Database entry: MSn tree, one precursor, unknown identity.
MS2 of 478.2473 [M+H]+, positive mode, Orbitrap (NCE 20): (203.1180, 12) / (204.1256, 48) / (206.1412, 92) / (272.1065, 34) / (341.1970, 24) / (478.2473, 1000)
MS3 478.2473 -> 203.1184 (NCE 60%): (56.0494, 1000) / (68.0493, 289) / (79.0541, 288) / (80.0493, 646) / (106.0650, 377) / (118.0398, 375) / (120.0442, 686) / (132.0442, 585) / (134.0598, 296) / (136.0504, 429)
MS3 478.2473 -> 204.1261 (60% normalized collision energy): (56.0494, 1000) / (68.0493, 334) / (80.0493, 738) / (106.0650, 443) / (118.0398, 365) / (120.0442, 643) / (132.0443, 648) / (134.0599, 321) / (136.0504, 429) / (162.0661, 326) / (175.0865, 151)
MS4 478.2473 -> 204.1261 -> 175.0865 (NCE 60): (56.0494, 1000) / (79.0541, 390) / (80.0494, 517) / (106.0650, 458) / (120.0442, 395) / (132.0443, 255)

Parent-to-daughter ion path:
C23H36N5O4S+ -(C11H21N3O3S)-> C12H15N2O+
C23H36N5O4S+ -(C11H20N3O3S)-> C12H16N2O+ -(C2H5)-> C10H11N2O+
1. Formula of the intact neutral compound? C23H35N5O4S
2. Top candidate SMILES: CCCCNC(=O)c1cn(CCC)nc1S(=O)(=O)N1CCN(c2ccccc2OCC)CC1
3. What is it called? N-butyl-3-{[4-(2-ethoxyphenyl)piperazin-1-yl]sulfonyl}-1-propyl-1H-pyrazole-4-carboxamide
